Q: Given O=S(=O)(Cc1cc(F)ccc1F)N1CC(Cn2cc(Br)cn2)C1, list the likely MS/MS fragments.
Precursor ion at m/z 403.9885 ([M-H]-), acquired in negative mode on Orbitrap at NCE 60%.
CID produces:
over 30% | 127.0358
5 to 30% | 144.9400	134.0405	63.9619
up to 5% | 169.9836	113.0206	107.0298	78.9186	77.9649	64.9700
